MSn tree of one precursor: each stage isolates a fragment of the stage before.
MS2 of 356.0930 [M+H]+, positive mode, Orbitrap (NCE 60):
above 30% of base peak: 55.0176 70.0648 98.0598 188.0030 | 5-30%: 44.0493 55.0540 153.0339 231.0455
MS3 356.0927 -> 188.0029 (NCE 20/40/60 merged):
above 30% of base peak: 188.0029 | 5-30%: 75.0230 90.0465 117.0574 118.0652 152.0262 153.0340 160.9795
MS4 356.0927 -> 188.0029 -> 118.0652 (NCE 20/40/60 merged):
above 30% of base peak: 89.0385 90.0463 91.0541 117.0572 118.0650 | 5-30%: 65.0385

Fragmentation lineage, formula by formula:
C16H20Cl2N3O2+ -(C8H12N2O2)-> C8H8Cl2N+ -(Cl2)-> C8H8N+
FORMULA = C16H19Cl2N3O2
SMILES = O=C1CCCC(C(=O)N2CCN(c3c(Cl)cccc3Cl)CC2)N1
